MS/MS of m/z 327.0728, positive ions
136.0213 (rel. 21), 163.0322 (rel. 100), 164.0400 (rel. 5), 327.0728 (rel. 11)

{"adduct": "[M+H]+", "formula": "C16H14N4S2", "rdbe": "12", "groups": "thioether, benzene ring", "smiles": "c1ccc2c(c1)N=C(NNC1=Nc3ccccc3SC1)CS2", "instrument": "Orbitrap ID-X", "collision_energy": "NCE 30"}
